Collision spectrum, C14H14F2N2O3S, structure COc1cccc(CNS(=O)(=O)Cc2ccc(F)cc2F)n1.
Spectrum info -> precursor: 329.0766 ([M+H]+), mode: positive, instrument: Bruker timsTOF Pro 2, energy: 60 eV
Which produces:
strong (>30%): 127.0363 [C7H5F2+]
medium (5-30%): 101.0210 107.0306
